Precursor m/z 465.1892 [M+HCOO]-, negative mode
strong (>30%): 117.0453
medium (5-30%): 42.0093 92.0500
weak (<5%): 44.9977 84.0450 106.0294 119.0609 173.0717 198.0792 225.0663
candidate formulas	C22H24N6O3 (0.0 ppm), C12H30F2N8O2S2 (+2.1 ppm), C21H37ClO2S2 (-3.2 ppm), C11H26F2N8O7 (+4.2 ppm); 74 CHNOPSFCl formulas within 5 ppm
formula	C22H24N6O3
precursor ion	C23H25N6O5-
fragments	198.0792 C10H8N5-; 92.0500 C6H6N-
smiles	COc1ccc(C2C(C(=O)NCc3nnnn3-c3ccccc3)CCC(=O)N2C)cc1
instrument	Orbitrap ID-X
collision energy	NCE 60%
